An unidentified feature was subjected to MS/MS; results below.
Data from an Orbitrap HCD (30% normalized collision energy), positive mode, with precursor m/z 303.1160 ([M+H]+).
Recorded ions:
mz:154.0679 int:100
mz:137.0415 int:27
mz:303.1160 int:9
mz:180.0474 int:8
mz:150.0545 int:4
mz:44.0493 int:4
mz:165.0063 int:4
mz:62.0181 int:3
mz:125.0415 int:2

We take [M+H]+, so the intact neutral weighs 303.1160 - 1.0073 = 302.1087 Da.
Of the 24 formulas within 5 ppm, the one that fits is C16H18N2O2S (-0.6 ppm, RDBE 9).
Taking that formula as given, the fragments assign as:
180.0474 C9H10NOS+, loss of C7H9NO
154.0679 C8H12NS+, loss of C8H7NO2
150.0545 C8H8NO2+, loss of C8H11NS
137.0415 C8H9S+, loss of C8H10N2O2
44.0493 C2H6N+, loss of C14H13NO2S
These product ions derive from COc1cccc(NC(=O)N2CCC(c3cccs3)C2)c1, molecular formula C16H18N2O2S.
